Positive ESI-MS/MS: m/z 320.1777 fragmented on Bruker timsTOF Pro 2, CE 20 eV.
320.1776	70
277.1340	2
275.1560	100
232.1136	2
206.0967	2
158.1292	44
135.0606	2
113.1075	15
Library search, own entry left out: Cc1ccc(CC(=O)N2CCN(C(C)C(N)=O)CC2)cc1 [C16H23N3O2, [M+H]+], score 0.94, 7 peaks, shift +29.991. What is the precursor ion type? [M+H]+. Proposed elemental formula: C17H22FN3O2. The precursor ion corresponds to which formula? C17H23FN3O2+. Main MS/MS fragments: 275.1560 C16H20FN2O+, 158.1292 C7H16N3O+, 113.1075 C6H13N2+. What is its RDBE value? 8. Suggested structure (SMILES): CC(C(N)=O)N1CCN(C(=O)CC=Cc2cccc(F)c2)CC1.
